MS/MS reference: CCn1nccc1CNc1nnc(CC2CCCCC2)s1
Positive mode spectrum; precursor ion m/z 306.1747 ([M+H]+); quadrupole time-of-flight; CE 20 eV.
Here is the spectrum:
- s, 30-100%: 109.0763 [C6H9N2+]	306.1749 [C15H24N5S+]
- m, 5-30%: 210.1061 [C10H16N3S+]	81.0448 [C4H5N2+]
- w, 0-5%: 97.0759 [C5H9N2+]
CCS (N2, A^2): 178.4
